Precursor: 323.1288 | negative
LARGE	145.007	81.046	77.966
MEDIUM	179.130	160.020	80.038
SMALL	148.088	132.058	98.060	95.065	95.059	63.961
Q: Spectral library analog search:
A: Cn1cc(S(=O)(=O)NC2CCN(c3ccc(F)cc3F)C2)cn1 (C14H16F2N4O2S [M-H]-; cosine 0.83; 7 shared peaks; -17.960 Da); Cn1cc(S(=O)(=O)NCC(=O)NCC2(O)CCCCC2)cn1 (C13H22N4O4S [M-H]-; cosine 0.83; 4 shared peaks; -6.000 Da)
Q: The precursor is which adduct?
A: [M-H]-
Q: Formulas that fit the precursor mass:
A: C18H22F2OS (+0.4 ppm), C12H22ClFN4O3 (-1.1 ppm), C13H20N6O2S (-2.4 ppm), C13H22F6S (+4.4 ppm), C10H22Cl2N8 (+5.0 ppm); 50 CHNOPSFCl formulas within 10 ppm
Q: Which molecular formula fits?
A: C13H20N6O2S
Q: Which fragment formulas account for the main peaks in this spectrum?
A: 145.007 C4H5N2O2S-, 81.046 C4H5N2-, 77.966 NO2S-
Q: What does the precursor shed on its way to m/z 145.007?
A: C9H14N4
Q: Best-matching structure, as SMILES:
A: Cn1cc(S(=O)(=O)N2CCC(NCc3cc[nH]n3)CC2)cn1
Q: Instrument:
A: Bruker timsTOF Pro 2
Q: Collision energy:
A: 60 eV
Q: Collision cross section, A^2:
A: 166.6
